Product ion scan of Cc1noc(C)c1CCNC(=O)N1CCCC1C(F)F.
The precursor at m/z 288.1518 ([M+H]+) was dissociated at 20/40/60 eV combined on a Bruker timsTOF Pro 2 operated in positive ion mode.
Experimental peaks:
77.021 63 C3H3F2+
80.032 44 C2H4F2N+
82.066 72 C5H8N+
85.046 87 C5H6F+
105.051 30 C5H7F2+
122.078 293 C5H10F2N+
124.076 68
128.051 23 C6H7FNO+
148.058 999 C6H8F2NO+
167.082 59 C8H11N2O2+
288.153 283 C13H20F2N3O2+
